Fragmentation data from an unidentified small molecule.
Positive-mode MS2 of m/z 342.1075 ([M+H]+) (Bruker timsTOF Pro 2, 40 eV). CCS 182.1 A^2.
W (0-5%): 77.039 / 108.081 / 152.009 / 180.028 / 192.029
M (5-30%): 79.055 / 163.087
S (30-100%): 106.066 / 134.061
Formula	C18H16FN3OS
Groups	amide, benzene ring, pyridine, thiazole, aryl fluoride
Smiles	Cc1ccc(C(=O)NCc2nc(-c3ccccc3F)cs2)c(C)n1
Name	N-{[4-(2-fluorophenyl)-1,3-thiazol-2-yl]methyl}-2,6-dimethylpyridine-3-carboxamide
